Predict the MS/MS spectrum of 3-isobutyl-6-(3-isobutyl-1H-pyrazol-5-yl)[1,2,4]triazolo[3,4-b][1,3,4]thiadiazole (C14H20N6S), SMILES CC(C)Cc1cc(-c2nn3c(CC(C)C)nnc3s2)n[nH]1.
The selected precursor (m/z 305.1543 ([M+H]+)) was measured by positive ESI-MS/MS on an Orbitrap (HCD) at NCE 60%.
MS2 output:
55.054 = 5 C4H7+
57.070 = 9 C4H9+
66.034 = 11 C4H4N+
84.080 = 16
84.985 = 6
121.051 = 63
122.058 = 34
124.009 = 6
141.048 = 5
143.063 = 8
153.023 = 6
163.098 = 14
167.064 = 100
190.109 = 4
262.100 = 10 C11H14N6S+
305.155 = 10 C14H21N6S+
